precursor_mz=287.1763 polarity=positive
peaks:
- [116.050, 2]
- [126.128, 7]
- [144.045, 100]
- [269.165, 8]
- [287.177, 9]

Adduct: [M+H]+
Neutral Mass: 286.1681
Candidate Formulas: C12H25F3N2S (-0.1 ppm), C10H22N8S (+0.7 ppm), C8H24FN6O2P (+2.7 ppm), C17H22N2O2 (+3.1 ppm), C14H26N2O2S (-8.7 ppm); 17 CHNOPSFCl formulas within 10 ppm
Formula: C17H22N2O2
Fragments: 269.165 C17H21N2O+; 144.045 C9H6NO+; 126.128 C8H16N+
Smiles: O=C(NCC(O)C1CCCCC1)c1cccc2[nH]ccc12
Instrument: Bruker timsTOF Pro 2
Collision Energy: 20 eV
Ccs: 171.6
